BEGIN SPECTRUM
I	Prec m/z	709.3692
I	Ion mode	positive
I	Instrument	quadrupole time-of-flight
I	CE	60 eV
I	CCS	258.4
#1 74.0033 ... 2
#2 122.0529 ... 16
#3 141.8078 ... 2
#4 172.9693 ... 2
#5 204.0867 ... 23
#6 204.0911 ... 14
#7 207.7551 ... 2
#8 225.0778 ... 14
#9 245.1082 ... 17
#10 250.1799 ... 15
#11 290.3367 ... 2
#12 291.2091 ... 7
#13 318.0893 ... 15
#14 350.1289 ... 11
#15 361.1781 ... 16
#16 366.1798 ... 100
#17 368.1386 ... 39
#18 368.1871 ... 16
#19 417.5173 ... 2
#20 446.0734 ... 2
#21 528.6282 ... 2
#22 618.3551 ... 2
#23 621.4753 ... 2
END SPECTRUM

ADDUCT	[2M+Na]+
FORMULA	C19H25N3O3
FRAGMENTS	366.1798 C19H25N3NaO3+
NAME	1-(2,5-dimethylfuran-3-carbonyl)-4-[1-(propan-2-yl)-1H-pyrrole-2-carbonyl]piperazine
SMILES	c1(C)cc(C(=O)N2CCN(C(=O)c3cccn3C(C)C)CC2)c(C)o1
